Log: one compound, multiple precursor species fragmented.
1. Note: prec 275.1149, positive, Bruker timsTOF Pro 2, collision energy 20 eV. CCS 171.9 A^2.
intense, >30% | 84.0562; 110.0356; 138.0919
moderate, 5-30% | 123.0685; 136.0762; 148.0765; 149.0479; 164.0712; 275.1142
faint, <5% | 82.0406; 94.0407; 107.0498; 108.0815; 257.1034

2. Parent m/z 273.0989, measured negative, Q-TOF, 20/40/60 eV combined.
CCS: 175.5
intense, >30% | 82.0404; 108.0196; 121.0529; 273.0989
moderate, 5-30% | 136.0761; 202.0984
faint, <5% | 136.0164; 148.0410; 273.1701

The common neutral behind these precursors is 274.1076 from 275.1149 as [M+H]+, 274.1062 from 273.0989 as [M-H]-.
{"formula": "C13H14N4O3", "fragments": "from the [M+H]+ precursor, 164.0712 C9H10NO2+; 138.0919 C8H12NO+; 136.0762 C8H10NO+; 110.0356 C4H4N3O+; 84.0562 C3H6N3+", "smiles": "[nH]1ccc(NC(=O)C(=O)Nc2cc(C)ccc2OC)n1"}
